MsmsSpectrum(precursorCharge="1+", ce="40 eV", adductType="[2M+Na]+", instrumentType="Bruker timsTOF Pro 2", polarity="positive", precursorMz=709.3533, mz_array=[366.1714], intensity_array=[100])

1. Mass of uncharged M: 343.1817
2. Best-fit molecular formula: C17H29NO4S
3. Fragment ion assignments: 366.1714 C17H29NNaO4S+
4. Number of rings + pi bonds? 4
